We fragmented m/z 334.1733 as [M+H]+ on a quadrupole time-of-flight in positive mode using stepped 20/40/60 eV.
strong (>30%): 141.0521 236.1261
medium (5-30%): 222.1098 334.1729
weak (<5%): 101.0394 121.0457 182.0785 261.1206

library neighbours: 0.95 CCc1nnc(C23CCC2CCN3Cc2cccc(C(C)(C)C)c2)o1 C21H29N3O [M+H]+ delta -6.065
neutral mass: 333.1653
candidate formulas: C9H24FN5O7 (+0.1 ppm), C18H21F2N3O (+2.3 ppm), C17H26ClF2NO (-3.2 ppm), C12H23N5O6 (+3.6 ppm), C10H20FN9O3 (-3.9 ppm); 32 CHNOPSFCl formulas within 10 ppm
formula: C18H21F2N3O
fragments: 236.1261 C14H16F2N+; 222.1098 C13H14F2N+; 141.0521 C8H7F2+
rdbe: 9
smiles: CCc1nnc(C23CCC2CCN3Cc2c(F)ccc(C)c2F)o1
